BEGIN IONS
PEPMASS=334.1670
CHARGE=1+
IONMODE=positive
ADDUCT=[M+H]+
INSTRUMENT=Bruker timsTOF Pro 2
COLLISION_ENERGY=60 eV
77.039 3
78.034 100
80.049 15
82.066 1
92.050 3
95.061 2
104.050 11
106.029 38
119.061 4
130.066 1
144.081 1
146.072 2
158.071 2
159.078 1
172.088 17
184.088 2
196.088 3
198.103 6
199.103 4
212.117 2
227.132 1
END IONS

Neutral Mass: 333.1590
Precursor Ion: C19H20N5O+
Fragments: 172.088 C10H10N3+; 106.029 C6H4NO+; 78.034 C5H4N+
Diagnostic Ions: 77.039 = phenyl
Formula: C19H19N5O
Rdbe: 13
Groups: amide; benzene ring; pyridine; piperidine
Smiles: O=C(c1ccncc1)N1CCCC(c2nc(-c3ccccc3)n[nH]2)C1
